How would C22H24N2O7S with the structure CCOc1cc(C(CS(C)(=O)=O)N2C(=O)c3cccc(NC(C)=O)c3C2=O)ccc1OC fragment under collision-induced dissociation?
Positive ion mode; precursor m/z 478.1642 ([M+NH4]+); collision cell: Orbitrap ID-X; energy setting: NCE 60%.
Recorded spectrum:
**S 30-100%** 150.0676	178.0990
**M 5-30%** 135.0442
**W 0-5%** 163.0504	188.0582
